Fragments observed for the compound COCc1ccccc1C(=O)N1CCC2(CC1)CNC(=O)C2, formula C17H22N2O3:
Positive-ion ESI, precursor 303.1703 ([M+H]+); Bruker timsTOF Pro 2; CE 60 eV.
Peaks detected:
**S 30-100%** 91.054 [C7H7+]
**M 5-30%** 119.050 [C8H7O+] 146.060 [C9H8NO+]
**W 0-5%** 65.039 [C5H5+] 77.039 [C6H5+] 94.066 [C6H8N+] 116.050 [C8H6N+] 134.060 [C8H8NO+]
